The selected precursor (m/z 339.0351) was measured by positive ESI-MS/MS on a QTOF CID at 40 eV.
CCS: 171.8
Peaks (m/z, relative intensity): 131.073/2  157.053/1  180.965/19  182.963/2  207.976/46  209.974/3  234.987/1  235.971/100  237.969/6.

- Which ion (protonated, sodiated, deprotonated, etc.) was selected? [M+H]+
- Exact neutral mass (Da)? 338.0266
- Which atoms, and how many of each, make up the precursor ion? C14H16BrN2O3+
- formula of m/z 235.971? C10H7BrNO+
- Formula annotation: C14H15BrN2O3
- Total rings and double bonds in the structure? 8
- Which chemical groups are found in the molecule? amide; alcohol; benzene ring; indole; aryl bromide
- Predicted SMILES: Cc1ccc(Br)c2[nH]c(C(=O)NC3COCC3O)cc12
- What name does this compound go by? rac-7-bromo-N-[(3R,4R)-4-hydroxyoxolan-3-yl]-4-methyl-1H-indole-2-carboxamide
